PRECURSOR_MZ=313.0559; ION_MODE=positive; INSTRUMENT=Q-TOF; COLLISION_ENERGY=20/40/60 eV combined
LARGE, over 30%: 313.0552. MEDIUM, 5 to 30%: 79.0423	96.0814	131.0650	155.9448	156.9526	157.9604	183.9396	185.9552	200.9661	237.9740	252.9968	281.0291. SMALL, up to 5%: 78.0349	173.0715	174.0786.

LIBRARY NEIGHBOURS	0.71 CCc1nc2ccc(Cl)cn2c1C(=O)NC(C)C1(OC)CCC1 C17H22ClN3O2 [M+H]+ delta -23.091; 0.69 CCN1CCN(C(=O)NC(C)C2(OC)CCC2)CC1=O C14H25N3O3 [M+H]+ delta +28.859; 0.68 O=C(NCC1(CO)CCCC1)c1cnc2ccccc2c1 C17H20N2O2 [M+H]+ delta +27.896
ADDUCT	[M+H]+
NEUTRAL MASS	312.0473
FORMULA	C13H17BrN2O2
SMILES	COC1(C(C)NC(=O)c2cncc(Br)c2)CCC1
